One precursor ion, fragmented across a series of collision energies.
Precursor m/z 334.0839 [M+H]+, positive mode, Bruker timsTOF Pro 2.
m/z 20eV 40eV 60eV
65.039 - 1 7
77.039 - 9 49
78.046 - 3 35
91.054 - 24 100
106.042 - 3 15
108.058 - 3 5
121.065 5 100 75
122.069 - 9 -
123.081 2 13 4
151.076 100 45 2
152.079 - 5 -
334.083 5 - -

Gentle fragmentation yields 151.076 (C9H11O2+) as the main ion, while stronger fragmentation makes 91.054 (C7H7+) the main ion.
Propose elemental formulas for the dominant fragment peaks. 151.076 C9H11O2+, 123.081 C8H11O+, 121.065 C8H9O+, 91.054 C7H7+, 77.039 C6H5+. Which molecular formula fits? C13H14F3N3O2S. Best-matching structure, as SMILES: COc1ccc(OC)c(CNc2nnc(CC(F)(F)F)s2)c1.
